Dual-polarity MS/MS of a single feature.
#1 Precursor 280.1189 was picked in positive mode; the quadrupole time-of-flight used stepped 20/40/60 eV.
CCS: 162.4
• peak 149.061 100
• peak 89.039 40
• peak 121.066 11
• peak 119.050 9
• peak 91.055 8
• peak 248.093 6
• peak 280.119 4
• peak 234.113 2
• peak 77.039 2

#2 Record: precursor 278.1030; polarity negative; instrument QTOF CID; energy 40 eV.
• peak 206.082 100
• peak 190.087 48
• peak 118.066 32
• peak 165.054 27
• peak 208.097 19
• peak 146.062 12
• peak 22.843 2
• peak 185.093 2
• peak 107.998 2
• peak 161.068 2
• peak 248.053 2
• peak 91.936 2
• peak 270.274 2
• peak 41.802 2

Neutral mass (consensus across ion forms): 279.1116 from 280.1189 as [M+H]+, 279.1103 from 278.1030 as [M-H]-
{"formula": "C14H17NO5", "fragments": "from the [M+H]+ precursor, 149.061 C9H9O2+; 121.066 C8H9O+; 119.050 C8H7O+; 91.055 C7H7+; 89.039 C7H5+", "smiles": "C1C(C(=O)O)OCCN1C(=O)c1cccc(COC)c1"}
